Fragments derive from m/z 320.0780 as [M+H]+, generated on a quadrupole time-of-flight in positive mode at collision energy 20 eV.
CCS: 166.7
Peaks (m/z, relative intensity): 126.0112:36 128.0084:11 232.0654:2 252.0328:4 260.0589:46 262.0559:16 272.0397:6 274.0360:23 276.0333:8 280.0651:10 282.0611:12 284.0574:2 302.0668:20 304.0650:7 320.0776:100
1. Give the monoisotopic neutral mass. 319.0699
2. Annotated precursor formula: C13H14ClF3N3O+
3. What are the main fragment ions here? 302.0668 C13H12ClF3N3+; 280.0651 C13H12ClFN3O+; 274.0360 C11H8ClF3N3+; 260.0589 C13H11ClN3O+
4. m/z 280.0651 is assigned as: C13H12ClFN3O+
5. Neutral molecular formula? C13H13ClF3N3O
6. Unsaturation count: 7
7. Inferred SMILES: OCCCc1cn(Cc2ccc(Cl)cn2)nc1C(F)(F)F
8. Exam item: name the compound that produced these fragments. 3-{1-[(5-chloropyridin-2-yl)methyl]-3-(trifluoromethyl)-1H-pyrazol-4-yl}propan-1-ol
